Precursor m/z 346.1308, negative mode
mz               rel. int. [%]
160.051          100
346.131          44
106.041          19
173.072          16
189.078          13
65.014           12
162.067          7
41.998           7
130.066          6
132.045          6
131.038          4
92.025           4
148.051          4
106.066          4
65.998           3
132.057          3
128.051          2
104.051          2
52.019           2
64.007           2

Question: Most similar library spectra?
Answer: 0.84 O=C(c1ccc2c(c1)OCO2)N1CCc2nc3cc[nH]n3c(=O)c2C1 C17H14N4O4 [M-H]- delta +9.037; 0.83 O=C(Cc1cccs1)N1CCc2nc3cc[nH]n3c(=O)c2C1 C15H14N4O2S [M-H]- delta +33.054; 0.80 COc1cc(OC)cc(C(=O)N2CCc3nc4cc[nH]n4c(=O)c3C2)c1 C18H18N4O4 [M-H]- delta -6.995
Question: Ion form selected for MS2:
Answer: [M-H]-
Question: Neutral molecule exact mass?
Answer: 347.1382
Question: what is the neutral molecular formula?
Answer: C19H17N5O2
Question: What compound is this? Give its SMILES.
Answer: O=C(Cc1c[nH]c2ccccc12)N1CCc2nc3cc[nH]n3c(=O)c2C1
Question: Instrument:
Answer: Orbitrap ID-X, MSn scans merged into one pseudo-MS2
Question: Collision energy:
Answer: stepped or merged NCE 20/40/45/60
